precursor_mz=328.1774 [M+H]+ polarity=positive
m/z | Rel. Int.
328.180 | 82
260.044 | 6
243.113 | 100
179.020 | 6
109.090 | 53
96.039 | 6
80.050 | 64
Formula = C17H21N5O2
Precursor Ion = C17H22N5O2+
Fragments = 243.113 C14H15N2O2+; 109.090 C7H11N+; 80.050 C5H6N+
Smiles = COC1CN(CCOc2ccc(C#N)cc2)CC1c1cn(C)nn1
Name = 4-{2-[(3S,4S)-3-methoxy-4-(1-methyl-1H-1,2,3-triazol-4-yl)pyrrolidin-1-yl]ethoxy}benzonitrile
Instrument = Bruker timsTOF Pro 2
Collision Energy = stepped 20/40/60 eV
Ccs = 188.4
